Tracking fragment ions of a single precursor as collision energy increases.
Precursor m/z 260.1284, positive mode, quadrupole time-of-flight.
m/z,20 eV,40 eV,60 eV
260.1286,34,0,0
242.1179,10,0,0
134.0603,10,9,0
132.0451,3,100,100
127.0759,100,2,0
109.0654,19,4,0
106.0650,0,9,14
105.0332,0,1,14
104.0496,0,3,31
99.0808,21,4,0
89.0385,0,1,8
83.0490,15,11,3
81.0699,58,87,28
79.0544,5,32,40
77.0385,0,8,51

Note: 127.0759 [C7H11O2+] is the top peak at low CE, replaced by 132.0451 [C8H6NO+] once the energy is high.
Anyone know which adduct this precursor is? [M+H]+
Key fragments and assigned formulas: 132.0451 C8H6NO+, 127.0759 C7H11O2+, 109.0654 C7H9O+, 106.0650 C7H8N+, 104.0496 C7H6N+, 99.0808 C6H11O+, 83.0490 C5H7O+, 81.0699 C6H9+
Determine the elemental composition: C15H17NO3
Candidate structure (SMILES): O=C(Nc1ccc2ccoc2c1)C1CCCOCC1
